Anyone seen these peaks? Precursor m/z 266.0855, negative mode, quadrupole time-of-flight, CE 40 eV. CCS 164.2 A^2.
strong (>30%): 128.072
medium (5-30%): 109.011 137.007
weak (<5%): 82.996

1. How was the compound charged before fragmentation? [M-H]-
2. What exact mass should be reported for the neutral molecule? 267.0929
3. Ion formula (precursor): C13H16NO3S-
4. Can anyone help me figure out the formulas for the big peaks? 137.007 C7H5OS-, 128.072 C6H10NO2-, 109.011 C6H5S-, 82.996 C4H3S-
5. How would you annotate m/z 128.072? C6H10NO2-
6. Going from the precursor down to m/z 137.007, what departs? C6H11NO2
7. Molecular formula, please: C13H17NO3S
8. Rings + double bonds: 6
9. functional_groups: carboxylic acid, amide, piperidine, thiophene
10. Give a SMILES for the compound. O=C(O)C1CCCCN1C(=O)CCc1ccsc1
